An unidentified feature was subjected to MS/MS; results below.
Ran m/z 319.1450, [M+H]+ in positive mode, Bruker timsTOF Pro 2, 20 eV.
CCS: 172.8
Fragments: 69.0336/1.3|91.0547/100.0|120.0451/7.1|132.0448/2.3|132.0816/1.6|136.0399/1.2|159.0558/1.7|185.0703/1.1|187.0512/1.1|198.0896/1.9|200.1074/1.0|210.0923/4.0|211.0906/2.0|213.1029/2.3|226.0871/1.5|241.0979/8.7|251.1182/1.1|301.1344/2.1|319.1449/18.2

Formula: C20H18N2O2
Smiles: O=C(Nc1ccccc1Cc1ccccc1)c1cc(C2CC2)on1
